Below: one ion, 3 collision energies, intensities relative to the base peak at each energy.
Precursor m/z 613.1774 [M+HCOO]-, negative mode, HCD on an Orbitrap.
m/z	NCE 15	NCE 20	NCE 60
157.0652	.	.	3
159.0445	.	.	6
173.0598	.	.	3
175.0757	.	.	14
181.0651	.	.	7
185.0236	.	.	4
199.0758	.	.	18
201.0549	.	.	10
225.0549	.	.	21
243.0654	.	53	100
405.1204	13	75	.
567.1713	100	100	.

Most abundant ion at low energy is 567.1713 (C26H31O14-); at high energy it is 243.0654 (C14H11O4-).
Annotate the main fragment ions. 567.1713 C26H31O14-, 405.1204 C20H21O9-, 243.0654 C14H11O4-, 225.0549 C14H9O3-, 199.0758 C13H11O2-. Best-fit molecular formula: C26H32O14. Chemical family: Stilbene glycosides. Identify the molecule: Mulberroside A. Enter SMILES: OCC1OC(Oc2cc(O)cc(C=Cc3ccc(OC4OC(CO)C(O)C(O)C4O)cc3O)c2)C(O)C(O)C1O. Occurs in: Morus alba, Morus nigra, Morus lhou.
